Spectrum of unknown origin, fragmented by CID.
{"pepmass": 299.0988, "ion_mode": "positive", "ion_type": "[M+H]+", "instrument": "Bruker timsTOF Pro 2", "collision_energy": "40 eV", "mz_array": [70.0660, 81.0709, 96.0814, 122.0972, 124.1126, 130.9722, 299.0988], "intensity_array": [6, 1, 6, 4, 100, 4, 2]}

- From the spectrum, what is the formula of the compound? C14H19ClN2OS
- Give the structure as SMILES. O=C(Cc1ccc(Cl)s1)NC1CCN2CCCC2C1
